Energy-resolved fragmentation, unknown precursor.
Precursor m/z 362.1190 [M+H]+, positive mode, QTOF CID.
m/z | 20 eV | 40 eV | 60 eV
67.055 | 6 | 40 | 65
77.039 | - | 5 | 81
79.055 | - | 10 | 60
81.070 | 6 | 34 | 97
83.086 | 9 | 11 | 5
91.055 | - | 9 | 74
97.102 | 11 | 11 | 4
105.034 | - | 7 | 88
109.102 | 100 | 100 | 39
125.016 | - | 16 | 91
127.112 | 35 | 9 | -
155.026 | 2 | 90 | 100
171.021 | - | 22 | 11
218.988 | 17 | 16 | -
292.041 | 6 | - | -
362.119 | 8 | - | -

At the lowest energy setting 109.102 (C8H13+) is the base peak; at the highest, 155.026 (C8H8ClO+) is.
FORMULA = C16H24ClNO4S
SMILES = COc1cc(C)c(S(=O)(=O)NC2CCOC(C(C)C)C2)cc1Cl
